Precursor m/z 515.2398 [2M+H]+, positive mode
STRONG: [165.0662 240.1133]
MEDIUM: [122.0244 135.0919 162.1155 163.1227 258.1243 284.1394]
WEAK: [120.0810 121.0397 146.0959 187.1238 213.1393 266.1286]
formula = C14H15N3O2
fragments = 258.1243 C14H16N3O2+; 240.1133 C14H14N3O+; 165.0662 C8H9N2O2+; 135.0919 C8H11N2+; 122.0244 C6H4NO2+
groups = amide; pyridine
smiles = CC1c2cccn2CCN1C(=O)c1cccnc1O
instrument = Bruker timsTOF Pro 2
collision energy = 40 eV
ccs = 222.4
